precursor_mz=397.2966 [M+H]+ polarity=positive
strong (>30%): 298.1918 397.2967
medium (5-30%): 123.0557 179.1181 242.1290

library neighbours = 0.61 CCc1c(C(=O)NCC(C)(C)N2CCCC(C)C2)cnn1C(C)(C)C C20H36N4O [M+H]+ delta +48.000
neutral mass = 396.2889
candidate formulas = C24H36N4O (+1.0 ppm), C17H41N4O4P (+7.0 ppm), C21H40N4OS (-7.5 ppm); 23 CHNOPSFCl formulas within 10 ppm
formula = C24H36N4O
groups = amide; tertiary amine; benzene ring; piperidine; pyrazole
smiles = Cc1nn(C(C)(C)C)c(C)c1C(=O)NCC(c1ccccc1)N1CCC(C)CC1
name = 1-tert-butyl-3,5-dimethyl-N-[2-(4-methylpiperidin-1-yl)-2-phenylethyl]-1H-pyrazole-4-carboxamide
instrument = Bruker timsTOF Pro 2
collision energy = 20 eV
ccs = 208.7
